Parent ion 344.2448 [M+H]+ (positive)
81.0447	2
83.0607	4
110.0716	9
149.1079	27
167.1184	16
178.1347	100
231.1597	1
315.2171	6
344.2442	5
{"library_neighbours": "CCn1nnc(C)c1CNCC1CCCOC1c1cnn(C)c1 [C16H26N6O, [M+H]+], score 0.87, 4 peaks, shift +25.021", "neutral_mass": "343.2372", "candidate_formulas": "C11H31ClFN9 (+0.1 ppm), C19H29N5O (+0.9 ppm), C18H33NO5 (+4.8 ppm); 12 CHNOPSFCl formulas within 10 ppm", "formula": "C19H29N5O", "fragments": "178.1347 C10H16N3+, 167.1184 C9H15N2O+, 149.1079 C9H13N2+", "smiles": "Cn1cc(C2OCCCC2CNCc2ccnn2C2CCCC2)cn1", "instrument": "Bruker timsTOF Pro 2", "collision_energy": "20 eV", "ccs": "184.7"}
